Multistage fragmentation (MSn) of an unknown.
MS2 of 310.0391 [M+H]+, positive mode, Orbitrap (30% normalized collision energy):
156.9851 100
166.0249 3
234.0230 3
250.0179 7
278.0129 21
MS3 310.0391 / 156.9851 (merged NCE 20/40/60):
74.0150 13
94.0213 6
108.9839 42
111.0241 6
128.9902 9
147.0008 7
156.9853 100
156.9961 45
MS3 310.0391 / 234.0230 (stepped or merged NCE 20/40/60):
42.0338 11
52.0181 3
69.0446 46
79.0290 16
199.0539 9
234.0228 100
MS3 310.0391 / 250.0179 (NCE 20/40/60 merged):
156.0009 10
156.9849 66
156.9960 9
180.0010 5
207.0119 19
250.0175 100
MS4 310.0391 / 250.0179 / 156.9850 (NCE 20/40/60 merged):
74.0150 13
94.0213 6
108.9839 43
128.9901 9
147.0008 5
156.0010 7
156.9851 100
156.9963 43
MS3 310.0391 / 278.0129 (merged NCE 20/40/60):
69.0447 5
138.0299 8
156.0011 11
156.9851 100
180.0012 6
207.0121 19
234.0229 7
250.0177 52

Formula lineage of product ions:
C13H10ClFN3O3+, minus C6H7N3O2 gives C7H3ClFO+
C13H10ClFN3O3+, minus C2H4O3 gives C11H6ClFN3+
C13H10ClFN3O3+, minus C2H4O2 gives C11H6ClFN3O+, minus C4H3N3 gives C7H3ClFO+
C13H10ClFN3O3+, minus CH4O gives C12H6ClFN3O2+
{"formula": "C13H9ClFN3O3", "smiles": "COC(=O)c1nccnc1NC(=O)c1cc(Cl)ccc1F"}
